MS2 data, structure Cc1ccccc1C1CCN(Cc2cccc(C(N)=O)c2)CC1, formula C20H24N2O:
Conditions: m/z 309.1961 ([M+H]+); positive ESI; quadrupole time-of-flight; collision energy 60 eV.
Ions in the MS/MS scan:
m/z 77.0393(50) [C6H5+]|78.0344(15)|79.0546(56) [C6H7+]|80.0503(8) [C5H6N+]|89.0394(8) [C7H5+]|91.0545(10) [C7H7+]|92.0498(8) [C6H6N+]|93.0578(4) [C6H7N+]|104.0496(6) [C7H6N+]|105.0582(6) [C7H7N+]|106.0655(100) [C7H8N+]|107.0500(5) [C7H7O+]|116.0497(16) [C8H6N+]|134.0603(87) [C8H8NO+]
CCS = 184.3
